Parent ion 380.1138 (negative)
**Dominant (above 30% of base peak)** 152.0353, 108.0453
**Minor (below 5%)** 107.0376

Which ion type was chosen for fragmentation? [M-H]-. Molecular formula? C21H19NO6. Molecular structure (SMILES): O=C(O)c1cc(N(Cc2ccccc2O)Cc2cc(O)ccc2O)ccc1O. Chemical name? Lavendustin A. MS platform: Orbitrap ID-X. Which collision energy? 60% (normalized).
